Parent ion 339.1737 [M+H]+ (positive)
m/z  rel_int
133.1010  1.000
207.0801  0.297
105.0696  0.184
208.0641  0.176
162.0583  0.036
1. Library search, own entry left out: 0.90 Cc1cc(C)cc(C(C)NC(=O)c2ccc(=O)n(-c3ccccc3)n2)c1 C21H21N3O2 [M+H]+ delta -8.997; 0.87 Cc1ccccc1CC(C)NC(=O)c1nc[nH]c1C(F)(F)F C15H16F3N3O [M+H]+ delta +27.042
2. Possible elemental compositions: C17H26N2O3S (0.0 ppm), C10H26N8OS2 (-2.0 ppm), C18H19FN6 (+2.7 ppm), C11H27N6O2PS (+3.1 ppm); 22 CHNOPSFCl formulas within 5 ppm
3. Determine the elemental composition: C17H26N2O3S
4. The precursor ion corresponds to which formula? C17H27N2O3S+
5. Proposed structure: CCC(NC(=O)C1CCCN(S(C)(=O)=O)C1)c1ccc(C)cc1
6. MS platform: Orbitrap ID-X
7. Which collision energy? 20% (normalized)
